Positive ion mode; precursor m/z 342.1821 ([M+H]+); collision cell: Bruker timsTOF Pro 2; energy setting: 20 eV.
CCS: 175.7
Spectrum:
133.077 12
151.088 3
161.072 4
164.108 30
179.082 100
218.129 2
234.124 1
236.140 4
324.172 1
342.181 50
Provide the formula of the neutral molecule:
C19H23N3O3
Annotated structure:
CC1CN(C(=O)c2c[nH]nc2C2CCOCC2)Cc2ccccc2O1
